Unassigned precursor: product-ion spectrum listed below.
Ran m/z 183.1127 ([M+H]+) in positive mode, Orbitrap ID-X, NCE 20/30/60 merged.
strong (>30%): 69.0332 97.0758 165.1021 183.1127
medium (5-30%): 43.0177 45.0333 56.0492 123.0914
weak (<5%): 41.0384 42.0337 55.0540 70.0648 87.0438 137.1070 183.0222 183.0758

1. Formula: C9H14N2O2
2. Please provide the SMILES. Cc1cc(C)n(C(C)CC(=O)O)n1
